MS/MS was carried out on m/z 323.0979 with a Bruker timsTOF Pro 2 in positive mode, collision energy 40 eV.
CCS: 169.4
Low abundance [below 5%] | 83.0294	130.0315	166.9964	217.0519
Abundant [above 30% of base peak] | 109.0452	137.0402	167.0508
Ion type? [M+H]+. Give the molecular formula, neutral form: C14H15FN4O2S. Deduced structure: COC(=O)c1cc(F)ccc1CSc1nnc(N)n1C1CC1. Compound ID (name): methyl 2-{[(5-amino-4-cyclopropyl-4H-1,2,4-triazol-3-yl)sulfanyl]methyl}-5-fluorobenzoate.
